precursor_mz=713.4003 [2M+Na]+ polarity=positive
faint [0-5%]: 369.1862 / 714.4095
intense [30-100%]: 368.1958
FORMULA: C19H27N3O3
INSTRUMENT: Bruker timsTOF Pro 2
COLLISION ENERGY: 20 eV
CCS: 266.8
